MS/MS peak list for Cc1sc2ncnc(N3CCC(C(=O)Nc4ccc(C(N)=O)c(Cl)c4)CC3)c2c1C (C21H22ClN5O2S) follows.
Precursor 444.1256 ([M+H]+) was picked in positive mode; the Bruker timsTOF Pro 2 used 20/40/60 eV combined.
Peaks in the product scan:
154.0062|7,
163.0335|7,
192.0599|44,
218.0756|5,
246.1069|22,
256.0915|3,
274.1021|47,
444.1277|100 = C21H23ClN5O2S+
